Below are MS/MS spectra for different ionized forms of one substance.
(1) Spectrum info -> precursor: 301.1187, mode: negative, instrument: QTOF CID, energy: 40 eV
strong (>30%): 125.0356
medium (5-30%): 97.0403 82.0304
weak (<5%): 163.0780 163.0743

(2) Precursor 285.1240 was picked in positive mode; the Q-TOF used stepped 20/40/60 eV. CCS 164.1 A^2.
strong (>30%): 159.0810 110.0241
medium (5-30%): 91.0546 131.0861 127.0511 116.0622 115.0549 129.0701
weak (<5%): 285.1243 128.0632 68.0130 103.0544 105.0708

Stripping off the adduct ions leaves 302.1260 from 301.1187 as [M-H]-, 302.1273 from 285.1240 as [M+H-H2O]+.
Q: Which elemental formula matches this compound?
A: C16H18N2O4
Q: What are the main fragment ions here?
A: from the [M+H-H2O]+ precursor, 159.0810 C11H11O+; 131.0861 C10H11+; 127.0511 C5H7N2O2+; 110.0241 C5H4NO2+; 91.0546 C7H7+
Q: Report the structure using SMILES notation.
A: N(CC(Cc1cccc(C)c1)C(=O)O)C(=O)c1ncoc1C
